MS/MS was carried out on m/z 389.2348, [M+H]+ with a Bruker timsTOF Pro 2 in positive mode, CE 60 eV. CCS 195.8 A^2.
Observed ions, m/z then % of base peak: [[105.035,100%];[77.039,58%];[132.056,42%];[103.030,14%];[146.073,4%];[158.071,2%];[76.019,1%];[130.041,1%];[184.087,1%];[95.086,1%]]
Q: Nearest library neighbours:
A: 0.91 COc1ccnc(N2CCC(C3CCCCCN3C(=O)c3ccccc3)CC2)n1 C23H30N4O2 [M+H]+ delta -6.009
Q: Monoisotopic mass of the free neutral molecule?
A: 388.2263
Q: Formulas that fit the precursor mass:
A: C24H28N4O (+3.1 ppm), C21H38ClO2P (-5.9 ppm), C18H33ClN4O3 (+8.8 ppm); 55 CHNOPSFCl formulas within 10 ppm
Q: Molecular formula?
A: C24H28N4O
Q: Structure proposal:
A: C(=O)(c1ccccc1)N1CCCCCC1C1CCN(c2ccc(C#N)cn2)CC1
